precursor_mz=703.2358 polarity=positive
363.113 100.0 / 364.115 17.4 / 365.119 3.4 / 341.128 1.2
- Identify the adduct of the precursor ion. [2M+Na]+
- Candidate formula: C19H17FN2O3
- Which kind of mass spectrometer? Bruker timsTOF Pro 2
- Energy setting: 20 eV
- CCS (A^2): 255.2
